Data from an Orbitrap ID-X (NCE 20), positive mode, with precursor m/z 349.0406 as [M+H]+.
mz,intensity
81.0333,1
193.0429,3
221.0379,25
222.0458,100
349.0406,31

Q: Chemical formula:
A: C16H13ClN2O3S
Q: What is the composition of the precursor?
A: C16H14ClN2O3S+
Q: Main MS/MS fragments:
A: 222.0458 C10H10N2O2S+; 221.0379 C10H9N2O2S+; 193.0429 C9H9N2OS+
Q: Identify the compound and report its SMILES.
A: N(C(=O)c1ccc(COc2ccccc2Cl)o1)c1ncc(C)s1
